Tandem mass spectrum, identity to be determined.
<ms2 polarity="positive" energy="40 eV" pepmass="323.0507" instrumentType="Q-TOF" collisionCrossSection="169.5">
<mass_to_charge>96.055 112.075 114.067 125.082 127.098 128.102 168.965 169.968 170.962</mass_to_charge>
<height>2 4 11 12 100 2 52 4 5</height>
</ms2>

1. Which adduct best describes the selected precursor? [M+H]+
2. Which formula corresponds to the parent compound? C13H15BrN4O
3. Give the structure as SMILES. Cc1nnc(N(C)C(=O)Cc2ccc(Br)cc2)n1C
